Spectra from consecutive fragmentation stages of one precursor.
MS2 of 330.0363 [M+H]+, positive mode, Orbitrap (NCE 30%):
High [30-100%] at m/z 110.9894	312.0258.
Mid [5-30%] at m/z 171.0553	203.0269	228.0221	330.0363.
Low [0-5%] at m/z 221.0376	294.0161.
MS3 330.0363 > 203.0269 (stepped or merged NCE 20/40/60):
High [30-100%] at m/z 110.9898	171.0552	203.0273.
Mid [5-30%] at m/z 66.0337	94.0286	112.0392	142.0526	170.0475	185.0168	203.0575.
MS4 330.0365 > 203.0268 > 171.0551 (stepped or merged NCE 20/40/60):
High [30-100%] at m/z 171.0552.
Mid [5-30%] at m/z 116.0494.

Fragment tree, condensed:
C15H12N3O2S2+ -(C5H5NOS)-> C10H7N2OS+ -(S)-> C10H7N2O+
FORMULA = C15H11N3O2S2
SMILES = O=C(Nc1cccc(NC(=O)c2cccs2)n1)c1cccs1
